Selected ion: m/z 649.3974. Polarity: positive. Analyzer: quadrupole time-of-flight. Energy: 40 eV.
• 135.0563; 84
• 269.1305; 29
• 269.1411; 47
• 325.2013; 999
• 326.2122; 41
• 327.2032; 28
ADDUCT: [2M+H]+
FORMULA: C19H24N4O
FRAGMENTS: 325.2013 C19H25N4O+; 269.1411 C15H17N4O+; 135.0563 C7H7N2O+
SMILES: CNc1ccc(C(=O)N2CCN(C(C)(C)C)c3ccccc32)cn1
